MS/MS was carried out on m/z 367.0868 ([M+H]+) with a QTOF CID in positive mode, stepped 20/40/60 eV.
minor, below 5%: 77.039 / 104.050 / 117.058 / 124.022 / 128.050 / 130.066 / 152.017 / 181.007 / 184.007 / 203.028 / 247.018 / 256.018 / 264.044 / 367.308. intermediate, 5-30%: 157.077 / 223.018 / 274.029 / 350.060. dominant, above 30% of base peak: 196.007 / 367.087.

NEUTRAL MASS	366.0787
PRECURSOR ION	C18H15N4O3S+
FRAGMENTS	350.060 C18H12N3O3S+, 274.029 C12H8N3O3S+, 157.077 C10H9N2+, 77.039 C6H5+
NEUTRAL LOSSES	H3N (ammonia) to 350.060
DIAGNOSTIC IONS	77.039 = phenyl
FORMULA	C18H14N4O3S
RDBE	14
GROUPS	carboxylic acid, benzene ring, thiophene, pyrazole, pyrimidine
SMILES	c1(Cc2nc3sc(C(=O)O)c(C)c3c(=O)[nH]2)cnn(-c2ccccc2)c1
